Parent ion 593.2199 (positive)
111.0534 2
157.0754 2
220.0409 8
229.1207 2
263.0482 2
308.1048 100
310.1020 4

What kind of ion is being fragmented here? [2M+Na]+. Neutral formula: C12H19N3O3S. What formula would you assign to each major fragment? 220.0409 C9H11NNaO2S+. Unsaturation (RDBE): 5. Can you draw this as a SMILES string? CCNC(=O)NC(C)c1ccccc1NS(C)(=O)=O. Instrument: Bruker timsTOF Pro 2. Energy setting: stepped 20/40/60 eV. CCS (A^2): 230.6.
